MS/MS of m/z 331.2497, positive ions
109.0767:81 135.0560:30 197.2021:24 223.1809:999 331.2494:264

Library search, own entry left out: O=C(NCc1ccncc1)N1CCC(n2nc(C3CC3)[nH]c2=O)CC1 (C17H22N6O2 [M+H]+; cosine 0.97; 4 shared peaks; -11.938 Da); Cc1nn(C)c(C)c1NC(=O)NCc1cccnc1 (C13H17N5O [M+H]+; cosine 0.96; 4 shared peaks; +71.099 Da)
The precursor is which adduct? [M+H]+
What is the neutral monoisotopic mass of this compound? 330.2420
Formulas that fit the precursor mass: C19H30N4O (+1.4 ppm), C18H34O5 (+5.4 ppm), C12H27FN10 (+6.1 ppm); 11 CHNOPSFCl formulas within 10 ppm
Neutral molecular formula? C19H30N4O
Which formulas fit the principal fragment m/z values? 223.1809 C13H23N2O+, 109.0767 C6H9N2+
Substructures: tertiary amine, urea, pyridine, piperidine
Annotated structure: O=C(NCc1ccccn1)NC1CCN(CC2CCCCC2)CC1
Which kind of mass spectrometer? Bruker timsTOF Pro 2
Collision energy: 20 eV
Collision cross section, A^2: 184.9
